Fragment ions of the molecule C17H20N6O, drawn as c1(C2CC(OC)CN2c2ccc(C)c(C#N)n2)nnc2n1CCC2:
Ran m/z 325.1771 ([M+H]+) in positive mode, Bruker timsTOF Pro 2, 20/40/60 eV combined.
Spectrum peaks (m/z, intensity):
tall (above 30% of base peak): 184.0880 / 325.1776 / 216.1137. medium (5-30%): 110.0717 / 157.0765 / 142.0532. short (below 5%): 169.0641 / 117.0452.
